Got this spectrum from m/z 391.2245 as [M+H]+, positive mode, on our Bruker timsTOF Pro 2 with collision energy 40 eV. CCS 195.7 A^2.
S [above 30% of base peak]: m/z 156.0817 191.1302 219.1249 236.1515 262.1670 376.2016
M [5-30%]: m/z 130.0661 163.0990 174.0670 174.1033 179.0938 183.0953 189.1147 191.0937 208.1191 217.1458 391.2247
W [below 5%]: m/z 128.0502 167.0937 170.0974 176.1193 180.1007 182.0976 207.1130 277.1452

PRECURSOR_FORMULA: C22H27N6O+. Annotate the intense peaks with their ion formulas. 262.1670 C13H20N5O+, 236.1515 C11H18N5O+, 156.0817 C11H10N+. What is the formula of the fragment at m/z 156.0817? C11H10N+. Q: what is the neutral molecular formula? C22H26N6O. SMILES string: Cc1nc(C(N)=O)nc(N2CCC(NC(C)c3nccc4ccccc34)C2)c1C.
